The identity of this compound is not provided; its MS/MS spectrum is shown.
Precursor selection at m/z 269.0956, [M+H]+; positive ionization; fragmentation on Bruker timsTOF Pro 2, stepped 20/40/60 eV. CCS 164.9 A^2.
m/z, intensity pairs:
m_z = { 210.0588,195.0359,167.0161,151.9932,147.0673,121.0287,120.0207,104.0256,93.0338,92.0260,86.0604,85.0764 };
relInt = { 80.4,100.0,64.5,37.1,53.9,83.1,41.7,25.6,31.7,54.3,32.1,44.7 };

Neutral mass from [M+H]+: 269.0956 - 1.0073 = 268.0883 Da.
Formula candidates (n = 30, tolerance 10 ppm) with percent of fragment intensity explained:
C10H10F2N6O -0.3 ppm, 94%
C12H16N2O3S +0.6 ppm, 100%
C7H17ClN6OS +3.8 ppm, 87%
C9H18Cl2N4O +9.5 ppm, 81%
Only C12H16N2O3S explains m/z 151.9932, assigning it to C7H4O2S+; C10H10F2N6O does not.
With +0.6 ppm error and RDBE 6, C12H16N2O3S fits the fragments better than the alternatives.
Working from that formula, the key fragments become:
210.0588 C10H12NO2S+, loss of C2H5NO
195.0359 C9H9NO2S+, loss of C3H8NO
167.0161 C8H7O2S+, loss of C4H10N2O
151.9932 C7H4O2S+, loss of C5H13N2O
147.0673 C9H9NO+, loss of C3H8NO2S
86.0604 C4H8NO+, loss of C8H9NO2S
85.0764 C4H9N2+, loss of C8H8O3S
Bond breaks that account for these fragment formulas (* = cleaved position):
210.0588 *CCNC(=O)c1ccc(S(C)=O)cc1
195.0359 *CNC(=O)c1ccc(S(C)=O)cc1
167.0161 *C(=O)c1ccc(S(C)=O)cc1
151.9932 *C(=O)c1ccc(S(*)=O)cc1
Confirmed: CC(=O)NCCNC(=O)c1ccc(S(C)=O)cc1 (C12H16N2O3S).
